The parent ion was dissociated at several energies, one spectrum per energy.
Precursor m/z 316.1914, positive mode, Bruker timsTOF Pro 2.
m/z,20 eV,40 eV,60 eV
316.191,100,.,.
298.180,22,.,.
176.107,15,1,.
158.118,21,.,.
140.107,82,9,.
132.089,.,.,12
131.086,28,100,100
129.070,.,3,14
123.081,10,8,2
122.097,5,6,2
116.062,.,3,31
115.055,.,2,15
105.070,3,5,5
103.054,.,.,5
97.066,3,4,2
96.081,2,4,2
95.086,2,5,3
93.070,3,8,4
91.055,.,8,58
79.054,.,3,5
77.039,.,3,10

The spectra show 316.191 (C19H26NO3+) as the strongest signal at low energy, with 131.086 (C10H11+) taking its place at high energy.
Precursor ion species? [M+H]+
Neutral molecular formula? C19H25NO3
Assigned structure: O=C(Cc1ccc2c(c1)CCC2)NC1CC(O)C12CCOCC2
